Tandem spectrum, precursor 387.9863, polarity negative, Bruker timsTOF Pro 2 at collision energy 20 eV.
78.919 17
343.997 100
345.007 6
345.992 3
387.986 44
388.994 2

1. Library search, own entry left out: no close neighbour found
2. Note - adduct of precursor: [M-H]-
3. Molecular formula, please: C14H16BrNO5S
4. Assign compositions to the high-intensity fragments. 343.997 C13H15BrNO3S-; 78.919 Br-
5. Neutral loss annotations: CO2 (carbon dioxide) to 343.997
6. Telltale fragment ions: 78.919 = bromide
7. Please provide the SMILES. O=C(O)c1cc(Br)cc(S(=O)(=O)N2CCOC3(CCC3)C2)c1
8. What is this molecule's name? 3-bromo-5-{5-oxa-8-azaspiro[3.5]nonane-8-sulfonyl}benzoic acid
